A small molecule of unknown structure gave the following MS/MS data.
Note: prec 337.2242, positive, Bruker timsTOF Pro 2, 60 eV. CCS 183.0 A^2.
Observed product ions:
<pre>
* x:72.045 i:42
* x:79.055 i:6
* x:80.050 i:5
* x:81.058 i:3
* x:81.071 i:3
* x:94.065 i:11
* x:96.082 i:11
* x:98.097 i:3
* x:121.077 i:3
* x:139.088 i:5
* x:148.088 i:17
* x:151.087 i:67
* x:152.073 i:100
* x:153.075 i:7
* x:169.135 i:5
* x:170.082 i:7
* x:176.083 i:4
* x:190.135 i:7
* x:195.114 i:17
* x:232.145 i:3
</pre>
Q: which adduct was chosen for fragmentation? [M+H]+
What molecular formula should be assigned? C17H28N4O3
Which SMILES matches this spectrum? CN(C)C(=O)N1CCN(C(=O)c2cc(C(C)(C)C)on2)C(C)(C)C1
